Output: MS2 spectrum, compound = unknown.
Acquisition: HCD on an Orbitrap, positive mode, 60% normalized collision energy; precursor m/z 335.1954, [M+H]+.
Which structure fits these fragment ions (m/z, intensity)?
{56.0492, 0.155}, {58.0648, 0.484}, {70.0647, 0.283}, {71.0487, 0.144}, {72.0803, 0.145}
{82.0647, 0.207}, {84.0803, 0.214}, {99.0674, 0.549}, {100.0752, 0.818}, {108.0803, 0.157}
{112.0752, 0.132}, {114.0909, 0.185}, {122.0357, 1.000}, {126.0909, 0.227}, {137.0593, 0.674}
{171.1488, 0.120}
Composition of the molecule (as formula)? C18H26N2O4
Which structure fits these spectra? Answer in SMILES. COc1ccccc1OCC(=O)N1CCCN(C2CCOC2)CC1
